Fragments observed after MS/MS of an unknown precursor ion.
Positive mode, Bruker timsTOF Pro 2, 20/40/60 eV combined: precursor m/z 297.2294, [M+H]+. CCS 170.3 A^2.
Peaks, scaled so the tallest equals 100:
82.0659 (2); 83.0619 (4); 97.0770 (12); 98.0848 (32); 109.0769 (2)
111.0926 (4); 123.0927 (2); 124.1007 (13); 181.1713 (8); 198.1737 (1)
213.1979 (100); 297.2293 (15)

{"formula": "C15H28N4O2", "smiles": "CCC(C)C(CN1CCN(C)C(c2nc(C)no2)C1)OC", "name": "4-(2-methoxy-3-methylpentyl)-1-methyl-2-(3-methyl-1,2,4-oxadiazol-5-yl)piperazine"}
